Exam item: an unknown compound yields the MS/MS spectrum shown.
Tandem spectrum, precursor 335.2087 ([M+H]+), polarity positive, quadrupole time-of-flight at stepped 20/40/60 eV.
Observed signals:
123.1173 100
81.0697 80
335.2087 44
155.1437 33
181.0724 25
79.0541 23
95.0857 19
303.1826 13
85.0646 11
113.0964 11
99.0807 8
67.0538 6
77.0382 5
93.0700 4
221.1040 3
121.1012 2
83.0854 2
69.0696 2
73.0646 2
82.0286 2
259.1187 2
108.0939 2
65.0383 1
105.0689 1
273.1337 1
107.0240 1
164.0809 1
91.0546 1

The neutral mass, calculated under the [M+H]+ assumption, is 335.2087 - 1.0073 = 334.2014 Da.
Within 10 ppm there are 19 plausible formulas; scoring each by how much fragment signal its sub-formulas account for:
C17H26N4O3 +2.8 ppm, 62%
C17H34O2S2 +4.2 ppm, 60%
C10H23FN10O2 +7.4 ppm, 58%
C12H24F2N8O -8.0 ppm, 58%
Although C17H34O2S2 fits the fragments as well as C17H26N4O3 does, the formula is C17H26N4O3 (+2.8 ppm, RDBE 7).
Major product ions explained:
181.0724 C7H9N4O2+, loss of C10H18O
155.1437 C10H19O+, loss of C7H8N4O2
123.1173 C9H15+, loss of C8H12N4O3
81.0697 C6H9+, loss of C11H18N4O3
79.0541 C6H7+, loss of C11H20N4O3
Likely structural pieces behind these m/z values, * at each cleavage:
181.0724 *Nc1c(C#N)c(=O)n(C)c(=O)n1C
155.1437 *C1C(C)C(OC)C1(CC)CC
123.1173 *C1C(C)C(*)C1(CC)CC
Verdict: CCC1(CC)C(Nc2c(C#N)c(=O)n(C)c(=O)n2C)C(C)C1OC (formula C17H26N4O3).
Some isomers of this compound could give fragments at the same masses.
